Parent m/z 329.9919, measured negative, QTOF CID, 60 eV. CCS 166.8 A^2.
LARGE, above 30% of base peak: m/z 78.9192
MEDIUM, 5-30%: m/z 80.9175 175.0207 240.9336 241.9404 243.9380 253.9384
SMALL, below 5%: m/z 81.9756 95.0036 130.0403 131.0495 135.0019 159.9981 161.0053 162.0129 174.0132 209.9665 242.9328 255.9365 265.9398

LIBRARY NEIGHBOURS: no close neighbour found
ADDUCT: [M-H]-
FORMULA: C11H14BrN3O2S
PRECURSOR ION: C11H13BrN3O2S-
FRAGMENTS: 253.9384 C8H5BrN3S-, 241.9404 C7H5BrN3S-, 162.0129 C7H4N3S-, 78.9192 Br-
SMILES: COC(CSc1nc2cc(Br)c(C)nc2[nH]1)OC
